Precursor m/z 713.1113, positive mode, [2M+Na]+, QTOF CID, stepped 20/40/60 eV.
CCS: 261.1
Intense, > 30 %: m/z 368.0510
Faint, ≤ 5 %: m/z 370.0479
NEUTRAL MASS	345.0606
FORMULA	C16H15N3O2S2
